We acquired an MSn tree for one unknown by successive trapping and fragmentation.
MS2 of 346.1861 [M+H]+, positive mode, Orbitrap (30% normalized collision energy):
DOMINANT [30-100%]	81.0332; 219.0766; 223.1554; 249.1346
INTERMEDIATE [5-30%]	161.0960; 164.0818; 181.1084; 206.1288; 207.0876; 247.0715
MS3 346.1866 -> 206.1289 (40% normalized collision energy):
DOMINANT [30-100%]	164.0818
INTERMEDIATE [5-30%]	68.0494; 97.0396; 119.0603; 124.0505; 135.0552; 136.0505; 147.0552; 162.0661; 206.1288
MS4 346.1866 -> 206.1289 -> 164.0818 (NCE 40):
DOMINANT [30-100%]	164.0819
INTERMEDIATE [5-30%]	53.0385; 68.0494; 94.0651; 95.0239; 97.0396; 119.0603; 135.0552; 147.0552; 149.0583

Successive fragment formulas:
C17H24N5O3+ -(C6H8N2O2)-> C11H16N3O+ -(C3H6)-> C8H10N3O+
{"formula": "C17H23N5O3", "name": "1-[(FURAN-2-YL)METHYL]-3-[1-(3-PROPOXYPYRAZIN-2-YL)PYRROLIDIN-3-YL]UREA", "smiles": "CCCOc1nccnc1N1CCC(NC(=O)NCc2ccco2)C1"}
